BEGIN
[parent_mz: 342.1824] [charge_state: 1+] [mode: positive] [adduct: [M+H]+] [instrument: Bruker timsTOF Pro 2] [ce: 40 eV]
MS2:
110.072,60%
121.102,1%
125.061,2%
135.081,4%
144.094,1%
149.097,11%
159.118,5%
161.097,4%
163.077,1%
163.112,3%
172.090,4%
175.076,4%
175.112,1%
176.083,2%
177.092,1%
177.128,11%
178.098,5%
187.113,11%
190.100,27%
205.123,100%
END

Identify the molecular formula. C19H23N3O3. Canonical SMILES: Cc1c(C)c2c(c(C)c1O)CCC(C)(C(=O)N1CCn3nccc31)O2.
